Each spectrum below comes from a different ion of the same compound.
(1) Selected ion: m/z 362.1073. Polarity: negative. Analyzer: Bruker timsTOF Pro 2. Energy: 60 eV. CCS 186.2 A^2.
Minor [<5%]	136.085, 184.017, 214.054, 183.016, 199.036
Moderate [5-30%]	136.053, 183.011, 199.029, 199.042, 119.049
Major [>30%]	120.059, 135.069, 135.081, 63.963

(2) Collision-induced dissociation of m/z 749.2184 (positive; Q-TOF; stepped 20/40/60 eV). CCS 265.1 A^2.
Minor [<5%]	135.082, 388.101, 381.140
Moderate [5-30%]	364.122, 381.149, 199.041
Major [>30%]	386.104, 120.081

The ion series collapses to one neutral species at 363.1146 from 362.1073 as [M-H]-, 363.1146 from 749.2184 as [2M+Na]+.
formula	C18H21NO5S
fragments	from the [2M+Na]+ precursor, 386.104 C18H21NNaO5S+; 199.041 C9H11O3S+; 120.081 C8H10N+
smiles	COc1ccc(S(=O)(=O)NC(Cc2ccccc2)C(=O)O)c(C)c1C
